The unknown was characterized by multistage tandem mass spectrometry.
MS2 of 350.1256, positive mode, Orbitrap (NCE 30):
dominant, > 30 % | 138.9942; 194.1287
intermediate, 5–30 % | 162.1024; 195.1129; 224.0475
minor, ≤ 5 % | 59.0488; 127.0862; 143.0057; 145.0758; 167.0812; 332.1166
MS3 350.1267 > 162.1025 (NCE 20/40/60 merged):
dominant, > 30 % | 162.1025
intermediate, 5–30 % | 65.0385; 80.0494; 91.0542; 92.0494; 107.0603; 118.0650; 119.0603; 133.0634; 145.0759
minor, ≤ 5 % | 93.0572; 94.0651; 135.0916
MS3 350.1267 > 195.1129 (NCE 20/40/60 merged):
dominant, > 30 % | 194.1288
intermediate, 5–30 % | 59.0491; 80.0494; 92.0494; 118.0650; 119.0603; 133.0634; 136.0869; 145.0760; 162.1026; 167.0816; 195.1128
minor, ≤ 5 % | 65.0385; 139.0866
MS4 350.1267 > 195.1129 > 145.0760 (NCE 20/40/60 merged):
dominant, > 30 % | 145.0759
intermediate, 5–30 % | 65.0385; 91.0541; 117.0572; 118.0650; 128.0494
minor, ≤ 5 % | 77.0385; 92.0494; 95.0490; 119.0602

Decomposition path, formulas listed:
C17H21ClN3O3+ -(C8H9ClO3)-> C9H12N3+
C17H21ClN3O3+ -(C7H6ClNO)-> C10H15N2O2+ -(CH6O2)-> C9H9N2+
adduct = [M+H]+
formula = C17H20ClN3O3
smiles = COCCn1cc(C2OCCC2NC(=O)c2ccc(Cl)cc2)cn1
